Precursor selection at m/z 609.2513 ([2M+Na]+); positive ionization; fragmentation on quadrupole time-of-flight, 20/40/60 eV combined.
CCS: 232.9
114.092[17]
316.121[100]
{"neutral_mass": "293.1310", "formula": "C13H19N5OS", "smiles": "Cc1cc2nnc(SCCCC(=O)N(C)C)n2c(C)n1"}
